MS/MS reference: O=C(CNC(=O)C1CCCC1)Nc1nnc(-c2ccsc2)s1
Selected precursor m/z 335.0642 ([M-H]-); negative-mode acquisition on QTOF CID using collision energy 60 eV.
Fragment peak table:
DOMINANT:
98.0358, 152.0720 [C8H10NO2-]
INTERMEDIATE:
72.9866, 80.0261, 126.9679
MINOR:
66.0101, 112.0785 [C6H10NO-], 124.0767 [C7H10NO-], 177.0259, 181.9863 [C6H4N3S2-], 194.0937
Ion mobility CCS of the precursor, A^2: 186.7
